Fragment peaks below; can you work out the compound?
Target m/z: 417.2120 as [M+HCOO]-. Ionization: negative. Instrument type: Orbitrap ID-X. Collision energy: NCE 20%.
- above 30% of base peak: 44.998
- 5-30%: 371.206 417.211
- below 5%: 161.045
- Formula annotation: C19H32O7
- Chemotaxonomic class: Fatty Acyls / Fatty acyl glycosides
- From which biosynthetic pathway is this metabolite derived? Terpenoids; Apocarotenoids
- Any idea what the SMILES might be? CC1=CC(=O)CC(C)(C)C1CCC(C)OC1OC(CO)C(O)C(O)C1O
- Identify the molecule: 3,5,5-Trimethyl-4-[3-(beta-D-glucopyranosyloxy)butyl]-2-cyclohexene-1-one
